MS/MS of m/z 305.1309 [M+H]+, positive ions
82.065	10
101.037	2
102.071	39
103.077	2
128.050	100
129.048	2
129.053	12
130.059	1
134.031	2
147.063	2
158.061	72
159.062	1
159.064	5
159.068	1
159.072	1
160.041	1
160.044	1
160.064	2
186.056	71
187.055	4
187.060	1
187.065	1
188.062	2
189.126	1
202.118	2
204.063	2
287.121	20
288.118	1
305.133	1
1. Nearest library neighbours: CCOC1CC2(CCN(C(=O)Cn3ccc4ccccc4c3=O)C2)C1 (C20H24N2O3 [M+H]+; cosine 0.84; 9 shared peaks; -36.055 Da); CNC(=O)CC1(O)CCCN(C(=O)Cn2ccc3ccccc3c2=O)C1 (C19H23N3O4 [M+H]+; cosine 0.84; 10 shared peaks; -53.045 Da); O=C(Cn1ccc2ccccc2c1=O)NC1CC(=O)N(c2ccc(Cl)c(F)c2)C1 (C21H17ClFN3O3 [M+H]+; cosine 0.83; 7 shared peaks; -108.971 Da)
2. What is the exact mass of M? 304.1223
3. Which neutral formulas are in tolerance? C16H20N2O2S (-3.0 ppm), C16H17FN2O3 (+4.3 ppm), C9H14F2N8O2 (+9.4 ppm); 43 CHNOPSFCl formulas within 10 ppm
4. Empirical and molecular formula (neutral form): C16H17FN2O3
5. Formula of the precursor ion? C16H18FN2O3+
6. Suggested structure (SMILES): O=C(Cn1ccc2ccccc2c1=O)N1CC(F)CC1CO
7. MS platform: Bruker timsTOF Pro 2
8. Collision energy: stepped 20/40/60 eV
9. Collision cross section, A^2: 165.3
